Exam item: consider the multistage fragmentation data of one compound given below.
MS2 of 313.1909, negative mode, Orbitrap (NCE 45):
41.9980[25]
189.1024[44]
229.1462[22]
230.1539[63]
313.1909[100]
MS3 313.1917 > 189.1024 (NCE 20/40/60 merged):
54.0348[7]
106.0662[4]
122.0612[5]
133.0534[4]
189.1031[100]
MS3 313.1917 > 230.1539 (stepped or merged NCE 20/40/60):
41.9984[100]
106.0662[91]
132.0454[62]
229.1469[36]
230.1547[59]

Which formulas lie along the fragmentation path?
C19H25N2O2- -(C8H12O)-> C11H13N2O-
C19H25N2O2- -(C4H5NO)-> C15H20NO-
1. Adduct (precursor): [M-H]-
2. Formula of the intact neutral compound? C19H26N2O2
3. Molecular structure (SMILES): C(C(=O)NC1CC1)c1ccc(NC(=O)CCC2CCCC2)cc1
